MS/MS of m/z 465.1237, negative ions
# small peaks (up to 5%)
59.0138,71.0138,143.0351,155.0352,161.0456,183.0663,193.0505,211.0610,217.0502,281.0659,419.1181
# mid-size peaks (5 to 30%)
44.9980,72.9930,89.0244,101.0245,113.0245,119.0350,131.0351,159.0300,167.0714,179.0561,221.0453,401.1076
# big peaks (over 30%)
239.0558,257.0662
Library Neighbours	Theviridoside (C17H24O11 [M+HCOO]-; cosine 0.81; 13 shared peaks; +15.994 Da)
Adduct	[M+HCOO]-
Formula	C17H24O12
Np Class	Terpenoids / Monoterpenoids
Groups	ester, alcohol, methoxy, glycoside, epoxide
Name	Sesamoside
Smiles	COC(=O)C1=COC(OC2OC(CO)C(O)C(O)C2O)C2C3(C)OC3C(O)C12O
Main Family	Lamiaceae
Instrument	Orbitrap ID-X
Collision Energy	NCE 20%
